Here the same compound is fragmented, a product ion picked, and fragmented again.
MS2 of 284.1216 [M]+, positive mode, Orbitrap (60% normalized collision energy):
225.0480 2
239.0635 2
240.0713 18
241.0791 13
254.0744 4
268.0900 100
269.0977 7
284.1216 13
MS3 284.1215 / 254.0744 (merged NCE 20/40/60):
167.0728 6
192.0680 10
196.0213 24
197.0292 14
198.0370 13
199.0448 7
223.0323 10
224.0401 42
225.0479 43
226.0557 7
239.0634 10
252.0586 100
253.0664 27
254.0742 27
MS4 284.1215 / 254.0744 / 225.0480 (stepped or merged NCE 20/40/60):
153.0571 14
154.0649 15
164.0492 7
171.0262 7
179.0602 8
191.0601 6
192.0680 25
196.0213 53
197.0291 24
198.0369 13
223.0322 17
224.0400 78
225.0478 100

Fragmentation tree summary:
C16H18N3S+, minus C2H6 gives C14H12N3S+, minus CH3N gives C13H9N2S+
Q: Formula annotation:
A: C16H18N3S+
Q: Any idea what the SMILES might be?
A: CN(C)c1ccc2nc3ccc(=[N+](C)C)cc-3sc2c1
